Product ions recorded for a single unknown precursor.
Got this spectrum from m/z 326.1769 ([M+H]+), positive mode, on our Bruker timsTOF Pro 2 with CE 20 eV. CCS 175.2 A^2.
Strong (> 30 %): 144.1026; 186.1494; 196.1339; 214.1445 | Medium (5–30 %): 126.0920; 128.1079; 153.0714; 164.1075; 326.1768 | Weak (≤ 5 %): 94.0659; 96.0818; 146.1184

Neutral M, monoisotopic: 325.1689. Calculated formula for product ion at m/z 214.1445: C11H20NO3+. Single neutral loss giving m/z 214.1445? C6H5FO. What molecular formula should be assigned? C17H24FNO4. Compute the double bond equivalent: 6. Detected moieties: amide; alcohol; methoxy; benzene ring; piperidine; aryl fluoride. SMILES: COCC1(O)CCN(C(=O)C(C)(C)Oc2ccc(F)cc2)CC1.
